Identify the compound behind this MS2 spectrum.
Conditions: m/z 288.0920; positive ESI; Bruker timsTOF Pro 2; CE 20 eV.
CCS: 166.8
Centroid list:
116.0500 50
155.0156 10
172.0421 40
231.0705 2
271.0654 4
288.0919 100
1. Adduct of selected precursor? [M+H]+
2. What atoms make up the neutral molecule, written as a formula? C13H13N5OS
3. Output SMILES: Cc1nnc(SCc2ccc(C#N)cc2)n1CC(N)=O
